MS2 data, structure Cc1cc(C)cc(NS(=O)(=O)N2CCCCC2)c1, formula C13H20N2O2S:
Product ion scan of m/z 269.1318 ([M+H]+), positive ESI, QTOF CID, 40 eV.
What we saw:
strong (>30%): 77.0391 [C6H5+] 91.0546 [C7H7+] 93.0704 [C7H9+] 120.0813 [C8H10N+]
medium (5-30%): 84.0812 [C5H10N+] 103.0543 [C8H7+] 106.0656 [C7H8N+] 107.0732 [C7H9N+]
weak (<5%): 80.0502 105.0574 [C7H7N+] 119.0732 [C8H9N+]
CCS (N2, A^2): 159.5
